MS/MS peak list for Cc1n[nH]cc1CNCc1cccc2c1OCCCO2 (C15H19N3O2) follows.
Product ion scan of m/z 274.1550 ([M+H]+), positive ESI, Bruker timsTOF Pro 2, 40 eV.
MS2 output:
abundant, above 30% of base peak:
163.076 [C10H11O2+], 135.045 [C8H7O2+], 95.061 [C5H7N2+]
less abundant, 5-30%:
117.071 [C9H9+], 107.050 [C7H7O+]
low abundance, below 5%:
145.066 [C10H9O+], 135.081 [C9H11O+], 123.045 [C7H7O2+], 91.055 [C7H7+], 79.055 [C6H7+], 77.039 [C6H5+]
